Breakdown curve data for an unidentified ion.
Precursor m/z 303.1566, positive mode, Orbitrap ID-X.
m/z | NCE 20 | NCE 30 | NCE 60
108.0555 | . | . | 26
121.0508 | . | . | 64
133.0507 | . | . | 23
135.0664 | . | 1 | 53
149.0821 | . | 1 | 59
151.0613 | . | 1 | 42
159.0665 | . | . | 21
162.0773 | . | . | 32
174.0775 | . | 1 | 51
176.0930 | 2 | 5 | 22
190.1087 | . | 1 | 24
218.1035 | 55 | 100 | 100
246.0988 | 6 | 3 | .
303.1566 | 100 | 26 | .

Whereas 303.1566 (C14H19N6O2+) is the most intense fragment under gentle conditions, 218.1035 (C10H12N5O+) prevails under harsh ones.
Q: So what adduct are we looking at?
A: [M+H]+
Q: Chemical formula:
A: C14H18N6O2
Q: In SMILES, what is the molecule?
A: Cc1nnc2c(N3CCOC(C(=O)NC4CC4)C3)nccn12
